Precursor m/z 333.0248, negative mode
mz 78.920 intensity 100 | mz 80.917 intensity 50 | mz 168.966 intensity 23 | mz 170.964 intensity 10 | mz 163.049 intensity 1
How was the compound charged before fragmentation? [M-H]-. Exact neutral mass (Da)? 334.0317. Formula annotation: C15H15BrN2O2. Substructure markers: 78.920 = bromide. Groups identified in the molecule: amide; benzene ring; pyridine; aryl bromide. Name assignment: 2-(2-bromophenyl)-N-(1,4-dimethyl-6-oxo-1,6-dihydropyridin-3-yl)acetamide. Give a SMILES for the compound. Cc1cc(=O)n(C)cc1NC(=O)Cc1ccccc1Br. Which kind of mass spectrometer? Bruker timsTOF Pro 2. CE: 20/40/60 eV combined. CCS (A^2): 173.0.
